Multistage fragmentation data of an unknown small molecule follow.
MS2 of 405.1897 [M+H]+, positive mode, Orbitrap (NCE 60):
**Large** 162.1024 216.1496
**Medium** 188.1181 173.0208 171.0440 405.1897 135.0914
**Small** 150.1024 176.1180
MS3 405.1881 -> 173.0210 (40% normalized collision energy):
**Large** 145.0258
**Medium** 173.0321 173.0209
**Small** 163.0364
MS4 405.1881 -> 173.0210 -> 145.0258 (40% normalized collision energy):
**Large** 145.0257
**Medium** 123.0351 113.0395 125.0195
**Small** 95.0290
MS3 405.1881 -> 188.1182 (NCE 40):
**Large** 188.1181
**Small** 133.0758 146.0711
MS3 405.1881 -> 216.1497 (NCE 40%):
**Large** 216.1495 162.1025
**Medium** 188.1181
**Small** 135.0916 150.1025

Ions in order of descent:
C21H24F3N4O+ -(C13H20N4)-> C8H4F3O+ -(CO)-> C7H4F3+
C21H24F3N4O+ -(C10H10F3NO)-> C11H14N3+
C21H24F3N4O+ -(C8H6F3NO)-> C13H18N3+
{"formula": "C21H23F3N4O", "smiles": "O=C(NC1CCN(c2cc3c(nn2)CCCC3)CC1)c1cccc(C(F)(F)F)c1"}
